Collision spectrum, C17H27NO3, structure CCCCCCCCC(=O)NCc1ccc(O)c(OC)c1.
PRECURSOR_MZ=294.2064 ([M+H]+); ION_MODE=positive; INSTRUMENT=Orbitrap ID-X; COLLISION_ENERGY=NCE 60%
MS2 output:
```
mz[57.070]=0.028 C4H9+
mz[66.046]=0.023 C5H6+
mz[79.054]=0.027 C6H7+
mz[91.054]=0.027 C7H7+
mz[94.042]=0.211 C6H6O+
mz[100.075]=0.146 C5H10NO+
mz[122.037]=0.431 C7H6O2+
mz[137.060]=1.000 C8H9O2+
```
